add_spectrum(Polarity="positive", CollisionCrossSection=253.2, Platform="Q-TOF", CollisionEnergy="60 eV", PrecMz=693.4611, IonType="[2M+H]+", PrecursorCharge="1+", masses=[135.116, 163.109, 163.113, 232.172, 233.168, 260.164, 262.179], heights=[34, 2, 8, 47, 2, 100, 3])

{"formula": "C20H30N2O3", "smiles": "C1C2CC3CC(C2)CC1(C(=O)N1CCCC1C(=O)N1CCC(O)C1)C3"}
